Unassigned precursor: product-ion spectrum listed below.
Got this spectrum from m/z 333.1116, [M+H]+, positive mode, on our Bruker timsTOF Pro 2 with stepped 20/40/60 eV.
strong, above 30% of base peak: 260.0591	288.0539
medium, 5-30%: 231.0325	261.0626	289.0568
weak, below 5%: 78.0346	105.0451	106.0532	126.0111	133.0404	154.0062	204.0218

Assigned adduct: [M+H]+. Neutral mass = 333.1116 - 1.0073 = 332.1043 Da.
Elemental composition C16H17ClN4O2 (+1.0 ppm, RDBE 10), picked from 82 formulas within 10 ppm.
Product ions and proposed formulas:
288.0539 C14H11ClN3O2+, loss of dimethylamine or ethylamine (C2H7N)
260.0591 C13H11ClN3O+, loss of C3H7NO
231.0325 C12H8ClN2O+, loss of C4H10N2O
154.0062 C7H5ClNO+, loss of C9H13N3O
133.0404 C7H5N2O+, loss of C9H13ClN2O
126.0111 C6H5ClN+, loss of C10H13N3O2
106.0532 C6H6N2+, loss of C10H12ClN2O2
105.0451 C6H5N2+, loss of C10H13ClN2O2
78.0346 C5H4N+, loss of C11H14ClN3O2
Assigned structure CCNC(=O)CNc1ccc(C(=O)Nc2cccc(Cl)c2)cn1; molecular formula C16H17ClN4O2.
